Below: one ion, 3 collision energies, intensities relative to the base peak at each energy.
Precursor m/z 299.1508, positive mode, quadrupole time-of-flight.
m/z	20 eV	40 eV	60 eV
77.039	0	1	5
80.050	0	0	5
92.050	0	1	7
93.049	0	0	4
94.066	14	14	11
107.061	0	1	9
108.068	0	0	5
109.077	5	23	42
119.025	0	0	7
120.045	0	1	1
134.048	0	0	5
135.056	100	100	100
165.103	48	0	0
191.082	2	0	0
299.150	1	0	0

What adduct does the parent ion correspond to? [M+H]+. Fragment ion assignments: 165.103 C9H13N2O+, 135.056 C7H7N2O+, 109.077 C6H9N2+, 94.066 C6H8N+. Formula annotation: C16H18N4O2. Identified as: 3-{[(3-methylpyridin-4-yl)carbamoyl]amino}-N-phenylpropanamide. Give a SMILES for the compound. Cc1cnccc1NC(=O)NCCC(=O)Nc1ccccc1.
